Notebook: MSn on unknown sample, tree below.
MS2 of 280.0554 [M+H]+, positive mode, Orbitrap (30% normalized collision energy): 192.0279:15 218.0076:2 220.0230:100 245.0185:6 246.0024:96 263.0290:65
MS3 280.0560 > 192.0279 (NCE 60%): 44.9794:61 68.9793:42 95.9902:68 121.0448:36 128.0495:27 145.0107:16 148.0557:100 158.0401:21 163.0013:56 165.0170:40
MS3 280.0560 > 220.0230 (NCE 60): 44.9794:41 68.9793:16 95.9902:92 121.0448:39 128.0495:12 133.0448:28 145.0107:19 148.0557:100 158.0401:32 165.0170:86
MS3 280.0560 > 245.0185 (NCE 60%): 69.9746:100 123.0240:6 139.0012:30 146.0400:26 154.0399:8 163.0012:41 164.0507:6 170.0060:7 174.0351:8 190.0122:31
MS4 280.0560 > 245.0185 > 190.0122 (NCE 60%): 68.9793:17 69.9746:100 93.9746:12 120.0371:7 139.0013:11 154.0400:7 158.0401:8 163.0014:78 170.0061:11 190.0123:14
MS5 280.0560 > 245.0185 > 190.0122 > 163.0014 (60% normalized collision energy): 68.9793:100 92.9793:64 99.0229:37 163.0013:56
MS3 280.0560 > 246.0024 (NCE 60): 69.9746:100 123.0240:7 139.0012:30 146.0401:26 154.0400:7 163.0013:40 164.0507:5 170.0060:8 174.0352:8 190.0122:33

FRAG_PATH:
C12H11FN3O2S+ -(C2H4N2O2)-> C10H7FNS+
C12H11FN3O2S+ -(CH4N2O)-> C11H7FNOS+
C12H11FN3O2S+ -(H5NO)-> C12H6FN2OS+ -(C2HNO)-> C10H5FNS+ -(CHN)-> C9H4FS+
C12H11FN3O2S+ -(H6N2)-> C12H5FNO2S+
1. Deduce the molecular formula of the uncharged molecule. C12H10FN3O2S
2. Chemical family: Thiophene carboxylic acids and derivatives
3. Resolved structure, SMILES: NC(=O)Nc1sc(-c2ccc(F)cc2)cc1C(N)=O
4. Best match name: TPCA-1
